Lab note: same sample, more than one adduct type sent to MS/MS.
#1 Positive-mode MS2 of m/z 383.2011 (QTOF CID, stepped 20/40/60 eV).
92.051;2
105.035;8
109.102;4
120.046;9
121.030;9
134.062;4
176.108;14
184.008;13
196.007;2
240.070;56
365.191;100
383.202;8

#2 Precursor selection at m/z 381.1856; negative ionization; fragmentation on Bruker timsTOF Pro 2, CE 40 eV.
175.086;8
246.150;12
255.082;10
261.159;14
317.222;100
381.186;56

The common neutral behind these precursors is 382.1938 from 383.2011 as [M+H]+; 382.1929 from 381.1856 as [M-H]-.
{"formula": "C19H30N2O4S", "fragments": "from the [M+H]+ precursor, 365.191 C19H29N2O3S+; 240.070 C11H14NO3S+; 184.008 C7H6NO3S+; 176.108 C11H14NO+; 120.046 C7H6NO+", "smiles": "CCCC1(O)CCN(C(=O)c2ccc(S(=O)(=O)NC(C)CC)cc2)CC1"}
